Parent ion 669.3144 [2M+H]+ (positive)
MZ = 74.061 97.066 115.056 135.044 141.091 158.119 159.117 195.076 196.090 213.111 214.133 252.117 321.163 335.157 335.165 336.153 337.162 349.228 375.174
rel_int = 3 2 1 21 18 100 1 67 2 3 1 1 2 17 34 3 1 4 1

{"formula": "C17H22N2O5", "precursor_ion": "C34H45N4O10+", "fragments": "195.076 C9H11N2O3+, 158.119 C8H16NO2+, 141.091 C8H13O2+, 135.044 C8H7O2+", "diagnostic_ions": "135.044 = methylenedioxybenzyl or methoxybenzoyl", "smiles": "O=C(NCc1ccc2c(c1)OCO2)NC1CCOC2(CCOC2)C1", "instrument": "Bruker timsTOF Pro 2", "collision_energy": "40 eV", "ccs": "255.2"}
